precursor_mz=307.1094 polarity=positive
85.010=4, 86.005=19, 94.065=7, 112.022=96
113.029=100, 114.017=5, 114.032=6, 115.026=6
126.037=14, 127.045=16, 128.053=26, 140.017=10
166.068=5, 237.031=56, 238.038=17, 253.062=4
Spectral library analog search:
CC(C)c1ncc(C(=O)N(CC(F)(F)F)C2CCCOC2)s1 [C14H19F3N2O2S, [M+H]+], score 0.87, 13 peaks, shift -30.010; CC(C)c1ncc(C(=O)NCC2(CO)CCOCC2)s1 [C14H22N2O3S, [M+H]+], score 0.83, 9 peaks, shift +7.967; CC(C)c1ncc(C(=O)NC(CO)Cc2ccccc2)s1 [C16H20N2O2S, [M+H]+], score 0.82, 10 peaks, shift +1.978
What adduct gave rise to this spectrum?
[M+H]+
Computed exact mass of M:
306.1014
Molecular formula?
C13H17F3N2OS
Detected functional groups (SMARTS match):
amide, thiazole, trifluoromethyl
Connectivity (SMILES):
CC(C)c1ncc(C(=O)N(CC2CC2)CC(F)(F)F)s1
Structure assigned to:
N-(cyclopropylmethyl)-2-(propan-2-yl)-N-(2,2,2-trifluoroethyl)-1,3-thiazole-5-carboxamide
MS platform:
Bruker timsTOF Pro 2
Energy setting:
60 eV
Collision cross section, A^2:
167.8
